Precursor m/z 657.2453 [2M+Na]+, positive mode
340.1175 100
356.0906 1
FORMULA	C18H15N5O
PRECURSOR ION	C36H30N10NaO2+
RDBE	14
INSTRUMENT	Bruker timsTOF Pro 2
COLLISION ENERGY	20/40/60 eV combined
CCS	243.5
